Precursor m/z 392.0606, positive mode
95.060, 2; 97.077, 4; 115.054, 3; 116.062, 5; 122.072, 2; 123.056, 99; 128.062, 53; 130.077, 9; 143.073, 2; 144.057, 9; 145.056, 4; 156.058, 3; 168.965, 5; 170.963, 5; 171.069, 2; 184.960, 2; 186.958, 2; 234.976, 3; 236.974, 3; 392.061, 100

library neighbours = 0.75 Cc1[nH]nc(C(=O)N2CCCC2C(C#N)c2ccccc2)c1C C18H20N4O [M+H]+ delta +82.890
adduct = [M+H]+
formula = C17H18BrN3O3
precursor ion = C17H19BrN3O3+
smiles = c1(C(=O)N2CC(C(=O)O)C(c3ccc(Br)cc3)C2)cc(C)nn1C
instrument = Bruker timsTOF Pro 2
collision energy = stepped 20/40/60 eV
ccs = 188.5
